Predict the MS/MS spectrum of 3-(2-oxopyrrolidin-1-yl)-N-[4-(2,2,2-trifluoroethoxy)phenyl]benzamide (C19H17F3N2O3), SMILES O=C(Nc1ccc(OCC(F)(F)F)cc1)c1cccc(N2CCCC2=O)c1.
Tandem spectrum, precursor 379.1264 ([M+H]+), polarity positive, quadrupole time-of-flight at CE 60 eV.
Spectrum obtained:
-----
160.0761 ... 100
132.0448 ... 27
104.0499 ... 21
117.0576 ... 19
115.0546 ... 15
188.0710 ... 15
132.0813 ... 13
190.0476 ... 11
162.0903 ... 7
118.0657 ... 7
117.0701 ... 6
91.0543 ... 6
105.0697 ... 4
130.0653 ... 4
131.0727 ... 4
77.0387 ... 4
-----
CCS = 193.8
